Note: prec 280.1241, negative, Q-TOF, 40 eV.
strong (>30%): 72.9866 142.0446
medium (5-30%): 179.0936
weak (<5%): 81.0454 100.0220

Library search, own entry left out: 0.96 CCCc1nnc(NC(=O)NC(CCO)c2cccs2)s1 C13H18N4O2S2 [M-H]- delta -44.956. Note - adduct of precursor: [M-H]-. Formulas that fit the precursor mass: C12H19N5OS (+1.2 ppm), C17H16FN3 (-5.2 ppm), C8H19N5O6 (-7.7 ppm); 18 CHNOPSFCl formulas within 10 ppm. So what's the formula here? C12H19N5OS. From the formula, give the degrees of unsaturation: 6. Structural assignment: CC(C)c1nnc(NC(=O)NCCN2CC=CC2)s1.
